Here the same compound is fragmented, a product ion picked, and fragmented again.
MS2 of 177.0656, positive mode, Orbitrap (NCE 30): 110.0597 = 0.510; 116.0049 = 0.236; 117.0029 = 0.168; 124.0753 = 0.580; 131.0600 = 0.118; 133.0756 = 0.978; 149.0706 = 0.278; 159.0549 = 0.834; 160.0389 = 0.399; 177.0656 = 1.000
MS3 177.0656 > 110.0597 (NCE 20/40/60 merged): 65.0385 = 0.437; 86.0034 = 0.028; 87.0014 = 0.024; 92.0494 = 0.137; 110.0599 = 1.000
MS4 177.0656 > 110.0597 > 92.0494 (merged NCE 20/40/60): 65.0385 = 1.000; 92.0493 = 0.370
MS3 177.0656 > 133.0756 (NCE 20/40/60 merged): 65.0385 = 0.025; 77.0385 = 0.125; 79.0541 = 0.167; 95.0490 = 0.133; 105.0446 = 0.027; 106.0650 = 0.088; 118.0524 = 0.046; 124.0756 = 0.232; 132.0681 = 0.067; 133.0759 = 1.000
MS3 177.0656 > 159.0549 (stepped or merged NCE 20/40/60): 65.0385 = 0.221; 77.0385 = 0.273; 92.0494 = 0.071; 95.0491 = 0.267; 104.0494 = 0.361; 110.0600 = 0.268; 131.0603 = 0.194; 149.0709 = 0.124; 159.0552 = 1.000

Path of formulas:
C9H9N2O2+ -(CO2)-> C8H9N2+
C9H9N2O2+ -(H2O)-> C9H7N2O+
Adduct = [M+H]+
Formula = C9H8N2O2
Smiles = c12cc(C)ccn1ncc2C(=O)O
